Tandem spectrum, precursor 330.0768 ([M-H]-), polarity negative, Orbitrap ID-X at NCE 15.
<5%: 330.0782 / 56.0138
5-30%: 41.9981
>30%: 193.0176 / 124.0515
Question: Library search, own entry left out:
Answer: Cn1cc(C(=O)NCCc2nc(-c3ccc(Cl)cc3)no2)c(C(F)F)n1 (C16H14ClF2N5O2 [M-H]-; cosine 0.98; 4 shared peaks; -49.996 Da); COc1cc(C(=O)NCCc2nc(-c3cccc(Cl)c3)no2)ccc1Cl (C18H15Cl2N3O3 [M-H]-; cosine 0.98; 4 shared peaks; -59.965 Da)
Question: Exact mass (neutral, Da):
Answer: 331.0836
Question: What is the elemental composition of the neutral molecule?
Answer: C15H14ClN5O2
Question: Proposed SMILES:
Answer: Cn1nccc1C(=O)NCCc1nc(-c2cccc(Cl)c2)no1
